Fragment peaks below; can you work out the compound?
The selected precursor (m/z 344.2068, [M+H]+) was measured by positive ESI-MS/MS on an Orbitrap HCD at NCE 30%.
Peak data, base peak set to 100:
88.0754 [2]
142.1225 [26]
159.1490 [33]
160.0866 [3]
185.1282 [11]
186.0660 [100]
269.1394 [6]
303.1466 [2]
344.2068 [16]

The [M+H]+ assignment implies a neutral mass of 344.2068 - 1.0073 = 343.1995 Da.
Within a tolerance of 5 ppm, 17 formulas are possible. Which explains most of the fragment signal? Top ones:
C13H26ClN9 -1.3 ppm, 58%
C18H25N5O2 -3.8 ppm, 99%
C9H27FN9O2P -4.1 ppm, 99%
C10H27ClFN9O -4.6 ppm, 91%
Equal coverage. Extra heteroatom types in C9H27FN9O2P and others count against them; C18H25N5O2 stands (-3.8 ppm, RDBE 9).
Main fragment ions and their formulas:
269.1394 C15H17N4O+, loss of C3H9NO
186.0660 C10H8N3O+, loss of C8H18N2O
185.1282 C9H17N2O2+, loss of C9H9N3
159.1490 C8H19N2O+, loss of C10H7N3O
142.1225 C8H16NO+, loss of C10H10N4O
Fragment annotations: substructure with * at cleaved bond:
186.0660 *C(=O)c1cnn(-c2ccccc2)c1N
185.1282 *C(=O)NC1CCN(CCOC)CC1
159.1490 *NC1CCN(CCOC)CC1
142.1225 *C1CCN(CCOC)CC1
Answer: C18H25N5O2, COCCN1CCC(NC(=O)c2cnn(-c3ccccc3)c2N)CC1
